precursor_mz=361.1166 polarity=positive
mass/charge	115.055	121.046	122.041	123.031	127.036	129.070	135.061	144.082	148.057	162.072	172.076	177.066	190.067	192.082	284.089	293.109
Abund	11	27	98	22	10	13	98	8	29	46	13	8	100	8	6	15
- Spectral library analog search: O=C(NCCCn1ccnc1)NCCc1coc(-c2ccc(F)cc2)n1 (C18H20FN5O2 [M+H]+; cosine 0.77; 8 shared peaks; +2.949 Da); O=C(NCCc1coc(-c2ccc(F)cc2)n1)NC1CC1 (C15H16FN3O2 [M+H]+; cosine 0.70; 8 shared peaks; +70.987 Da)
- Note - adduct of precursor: [M+H]+
- State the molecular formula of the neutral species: C19H15F3N2O2
- MS2 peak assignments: 192.082 C11H11FNO+; 123.031 C6H5NO2+; 122.041 C4H6F2NO+
- Rings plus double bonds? 12
- What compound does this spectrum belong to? 2,2-difluoro-N-{2-[2-(4-fluorophenyl)-1,3-oxazol-4-yl]ethyl}-2-phenylacetamide
- Which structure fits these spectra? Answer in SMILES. c1(-c2ccc(F)cc2)nc(CCNC(=O)C(F)(F)c2ccccc2)co1
- Which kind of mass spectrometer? Bruker timsTOF Pro 2
- Collision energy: 40 eV
- CCS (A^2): 178.2
